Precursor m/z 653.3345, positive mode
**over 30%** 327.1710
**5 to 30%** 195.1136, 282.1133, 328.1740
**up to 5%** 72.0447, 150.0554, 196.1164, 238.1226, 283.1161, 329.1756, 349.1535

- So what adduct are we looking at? [2M+H]+
- MONOISOTOPIC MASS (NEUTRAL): 326.1630
- Assigned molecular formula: C19H22N2O3
- Enter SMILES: c1(OC)cc(C(=O)N(C)C)ccc1NC(=O)Cc1ccccc1C
- MS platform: Bruker timsTOF Pro 2
- Collision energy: 40 eV
- Collision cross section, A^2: 251.5
